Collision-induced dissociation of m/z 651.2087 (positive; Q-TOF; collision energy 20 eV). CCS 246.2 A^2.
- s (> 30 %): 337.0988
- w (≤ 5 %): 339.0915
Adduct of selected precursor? [2M+Na]+. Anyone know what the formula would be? C17H18N2O2S. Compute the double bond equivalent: 10.
